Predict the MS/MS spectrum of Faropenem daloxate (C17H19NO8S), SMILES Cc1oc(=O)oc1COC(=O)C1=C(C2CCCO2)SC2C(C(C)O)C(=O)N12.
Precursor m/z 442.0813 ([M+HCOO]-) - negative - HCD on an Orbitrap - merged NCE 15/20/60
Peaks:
- strong [30-100%]: 352.0482 [C15H14NO7S-] / 44.9977 [CHO2-] / 196.0428 [C9H10NO2S-] / 152.0168 [C7H6NOS-]
- medium [5-30%]: 266.0481 [C12H12NO4S-] / 166.0323 [C8H8NOS-] / 222.0220 [C10H8NO3S-] / 240.0326 [C10H10NO4S-]
